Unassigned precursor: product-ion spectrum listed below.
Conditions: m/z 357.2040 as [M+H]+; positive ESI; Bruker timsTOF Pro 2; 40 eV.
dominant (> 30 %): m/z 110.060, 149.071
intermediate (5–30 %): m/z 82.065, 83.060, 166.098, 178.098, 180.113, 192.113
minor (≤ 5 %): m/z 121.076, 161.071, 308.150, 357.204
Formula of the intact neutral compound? C18H24N6O2
Please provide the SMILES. CN1C(=O)CC(CNC(=O)c2cn3c(n2)CCCC3)C1c1nccn1C
